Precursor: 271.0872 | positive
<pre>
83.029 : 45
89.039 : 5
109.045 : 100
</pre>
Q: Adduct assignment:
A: [M+H]+
Q: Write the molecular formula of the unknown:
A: C15H11FN2O2
Q: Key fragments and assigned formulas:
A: 109.045 C7H6F+; 89.039 C7H5+
Q: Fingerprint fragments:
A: 109.045 = fluorobenzyl
Q: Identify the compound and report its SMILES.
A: Fc1ccc(COc2ccccc2-c2nnco2)cc1
Q: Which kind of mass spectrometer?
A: Bruker timsTOF Pro 2
Q: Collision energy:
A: 60 eV
Q: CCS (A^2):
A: 154.0
